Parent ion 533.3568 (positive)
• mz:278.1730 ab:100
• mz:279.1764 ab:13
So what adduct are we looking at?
[2M+Na]+
Molecular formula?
C14H25NO3
Instrument:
Bruker timsTOF Pro 2
CE:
20 eV
Collision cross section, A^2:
235.2
